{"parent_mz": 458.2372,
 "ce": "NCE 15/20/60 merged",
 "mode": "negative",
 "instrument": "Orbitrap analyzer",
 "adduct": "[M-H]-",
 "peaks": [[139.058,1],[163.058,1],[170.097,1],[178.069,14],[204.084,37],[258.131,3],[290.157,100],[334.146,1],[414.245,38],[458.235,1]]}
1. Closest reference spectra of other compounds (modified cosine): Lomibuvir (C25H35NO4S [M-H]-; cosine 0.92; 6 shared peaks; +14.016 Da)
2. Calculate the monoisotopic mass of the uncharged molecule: 459.2443
3. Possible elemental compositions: C26H37NO4S (+0.3 ppm), C26H35ClFN3O (-1.7 ppm), C19H34F5N5S (-2.2 ppm), C17H36F2N5O5P (+4.9 ppm); 51 CHNOPSFCl formulas within 5 ppm
4. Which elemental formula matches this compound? C26H37NO4S
5. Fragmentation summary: 414.245 C25H36NO2S-, 290.157 C17H24NOS-, 204.084 C12H14NS-, 178.069 C10H12NS-
6. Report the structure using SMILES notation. COC1CCC(N(C(=O)C2CCC(C)CC2)c2cc(C3=CCCCC3)sc2C(=O)O)CC1
